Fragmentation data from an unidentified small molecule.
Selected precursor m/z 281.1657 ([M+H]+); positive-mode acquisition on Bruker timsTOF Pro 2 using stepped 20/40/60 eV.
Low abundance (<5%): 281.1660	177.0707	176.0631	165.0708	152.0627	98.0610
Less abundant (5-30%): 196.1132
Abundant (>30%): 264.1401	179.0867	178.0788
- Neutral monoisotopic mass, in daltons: 280.1576
- Which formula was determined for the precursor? C18H21N2O+
- Top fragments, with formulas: 264.1401 C18H18NO+, 179.0867 C14H11+, 178.0788 C14H10+
- What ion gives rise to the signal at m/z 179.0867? C14H11+
- Which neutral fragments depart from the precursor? H3N (ammonia) to 264.1401
- Based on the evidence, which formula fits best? C18H20N2O
- Predicted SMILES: NCCCC(=O)N1Cc2ccccc2-c2ccccc2C1
